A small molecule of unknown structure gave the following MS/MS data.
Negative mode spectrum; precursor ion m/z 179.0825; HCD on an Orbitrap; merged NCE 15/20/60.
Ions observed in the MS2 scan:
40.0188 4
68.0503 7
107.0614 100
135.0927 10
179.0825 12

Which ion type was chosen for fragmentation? [M-H]-
Monoisotopic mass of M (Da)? 180.0899
What's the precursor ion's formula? C9H11N2O2-
Annotated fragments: 135.0927 C8H11N2-, 107.0614 C6H7N2-
Any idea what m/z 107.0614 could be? C6H7N2-
Neutral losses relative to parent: CO2 (carbon dioxide) to 135.0927
What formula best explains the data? C9H12N2O2
Ring/double-bond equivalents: 5
What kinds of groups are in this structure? carboxylic acid; pyrazole
SMILES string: CCn1nc(C2CC2)cc1C(=O)O
What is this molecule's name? 3-cyclopropyl-1-ethyl-1H-pyrazole-5-carboxylic acid
